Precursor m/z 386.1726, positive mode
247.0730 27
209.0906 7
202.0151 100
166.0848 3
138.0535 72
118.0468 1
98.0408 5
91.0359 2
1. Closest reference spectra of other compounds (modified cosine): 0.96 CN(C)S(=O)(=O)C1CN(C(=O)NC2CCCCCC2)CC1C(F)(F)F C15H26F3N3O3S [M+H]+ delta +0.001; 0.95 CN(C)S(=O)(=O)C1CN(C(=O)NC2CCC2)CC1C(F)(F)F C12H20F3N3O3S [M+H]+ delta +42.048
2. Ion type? [M+H]+
3. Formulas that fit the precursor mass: C15H26F3N3O3S (+1.6 ppm), C20H24ClN5O (-4.2 ppm), C16H27F3NO4P (+6.1 ppm), C14H24N7O4P (+6.7 ppm); 84 CHNOPSFCl formulas within 10 ppm
4. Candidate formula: C15H26F3N3O3S
5. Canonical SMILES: C1(S(=O)(=O)N(C)C)CN(C(=O)NCC2CC(C)(C)C2)CC1C(F)(F)F
6. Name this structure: (3S,4S)-N-[(3,3-dimethylcyclobutyl)methyl]-3-(dimethylsulfamoyl)-4-(trifluoromethyl)pyrrolidine-1-carboxamide
7. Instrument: Bruker timsTOF Pro 2
8. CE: 40 eV
9. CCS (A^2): 186.6
